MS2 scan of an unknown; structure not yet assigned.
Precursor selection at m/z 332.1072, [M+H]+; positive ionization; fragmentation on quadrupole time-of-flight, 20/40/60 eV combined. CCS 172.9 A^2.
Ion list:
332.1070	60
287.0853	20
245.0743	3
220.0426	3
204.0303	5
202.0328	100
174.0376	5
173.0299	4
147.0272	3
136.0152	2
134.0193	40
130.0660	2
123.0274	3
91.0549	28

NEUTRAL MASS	331.0991
PRECURSOR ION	C16H18N3O3S+
FRAGMENTS	287.0853 C15H15N2O2S+; 202.0328 C11H8NOS+; 174.0376 C10H8NS+; 173.0299 C10H7NS+; 91.0549 C7H7+
NEUTRAL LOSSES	CH3NO (formamide (or NH3 + CO)) to 287.0853
DIAGNOSTIC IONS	91.0549 = benzyl/tropylium
FORMULA	C16H17N3O3S
RDBE	10
GROUPS	amide; benzene ring; morpholine; thiazole
SMILES	NC(=O)C1CN(C(=O)c2csc(Cc3ccccc3)n2)CCO1
